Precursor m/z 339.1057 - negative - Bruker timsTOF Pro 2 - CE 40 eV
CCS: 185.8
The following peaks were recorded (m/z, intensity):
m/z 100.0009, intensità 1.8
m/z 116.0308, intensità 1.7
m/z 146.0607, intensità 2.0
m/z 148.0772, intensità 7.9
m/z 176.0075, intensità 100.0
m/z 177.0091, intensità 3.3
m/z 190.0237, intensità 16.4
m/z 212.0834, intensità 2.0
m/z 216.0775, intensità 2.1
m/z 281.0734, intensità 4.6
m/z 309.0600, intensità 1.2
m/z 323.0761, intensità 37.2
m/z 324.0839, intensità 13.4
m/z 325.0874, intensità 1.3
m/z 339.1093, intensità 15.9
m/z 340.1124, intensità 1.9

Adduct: [M-H]-
Neutral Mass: 340.1147
Precursor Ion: C15H14F3N4O2-
Formula: C15H15F3N4O2
Smiles: CC(=O)NCc1ccc(C(=O)Nc2cc(C(F)(F)F)n(C)n2)cc1
